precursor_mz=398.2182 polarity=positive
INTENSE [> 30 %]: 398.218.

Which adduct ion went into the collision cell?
[M+H]+
Mass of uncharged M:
397.2114
Formulas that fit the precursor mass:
C21H27N5O3 (-1.2 ppm), C15H28N9O2P (+1.4 ppm), C13H29ClFN9O2 (-1.9 ppm); 28 CHNOPSFCl formulas within 5 ppm
Empirical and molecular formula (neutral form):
C21H27N5O3
Instrument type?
Orbitrap ID-X
Energy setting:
15% (normalized)
